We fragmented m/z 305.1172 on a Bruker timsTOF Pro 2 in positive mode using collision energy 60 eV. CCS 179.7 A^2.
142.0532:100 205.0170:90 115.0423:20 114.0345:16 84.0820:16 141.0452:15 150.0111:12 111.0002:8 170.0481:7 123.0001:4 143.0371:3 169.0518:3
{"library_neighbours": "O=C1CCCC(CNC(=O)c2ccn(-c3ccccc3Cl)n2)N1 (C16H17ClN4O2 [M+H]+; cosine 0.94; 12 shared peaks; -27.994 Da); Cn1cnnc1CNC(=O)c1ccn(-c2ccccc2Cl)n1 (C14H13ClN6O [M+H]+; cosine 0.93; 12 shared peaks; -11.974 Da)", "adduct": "[M+H]+", "neutral_mass": "304.1091", "formula": "C15H17ClN4O", "fragments": "205.0170 C10H6ClN2O+; 142.0532 C9H6N2+; 84.0820 C5H10N+", "smiles": "c1ccc(Cl)cc1-n1ccc(C(=O)N2CCCC2CN)n1"}
